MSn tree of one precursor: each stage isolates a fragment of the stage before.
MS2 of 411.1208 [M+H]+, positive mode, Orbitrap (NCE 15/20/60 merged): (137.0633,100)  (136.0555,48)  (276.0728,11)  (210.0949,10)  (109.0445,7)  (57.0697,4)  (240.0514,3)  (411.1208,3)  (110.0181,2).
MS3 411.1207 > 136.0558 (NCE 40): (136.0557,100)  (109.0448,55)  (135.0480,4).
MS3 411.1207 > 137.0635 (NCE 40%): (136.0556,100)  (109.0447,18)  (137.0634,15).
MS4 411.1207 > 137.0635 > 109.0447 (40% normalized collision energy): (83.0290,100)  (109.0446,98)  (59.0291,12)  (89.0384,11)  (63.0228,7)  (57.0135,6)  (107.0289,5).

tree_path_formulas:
C19H24FN2O3S2+ -(C11H17NO3S2)-> C8H7FN+
What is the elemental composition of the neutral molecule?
C19H23FN2O3S2
Proposed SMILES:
CC(C)(C)C(=O)NCCc1ccc(S(=O)(=O)N2CCc3cc(F)ccc32)s1
